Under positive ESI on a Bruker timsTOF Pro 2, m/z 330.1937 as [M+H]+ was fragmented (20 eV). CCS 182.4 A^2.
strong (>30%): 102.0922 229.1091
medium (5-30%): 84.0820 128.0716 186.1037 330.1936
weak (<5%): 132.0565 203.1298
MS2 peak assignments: 229.1091 C12H13N4O+, 203.1298 C11H15N4+, 186.1037 C11H12N3+, 128.0716 C6H10NO2+, 102.0922 C5H12NO+, 84.0820 C5H10N+. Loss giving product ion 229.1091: C5H11NO. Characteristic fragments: 84.0820 = tetrahydropyridinium (piperidine type). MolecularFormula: C17H23N5O2. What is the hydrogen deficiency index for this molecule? 9. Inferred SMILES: N#Cc1ccc(N2CCC(NC(=O)N3CCCC(O)C3)CC2)nc1.
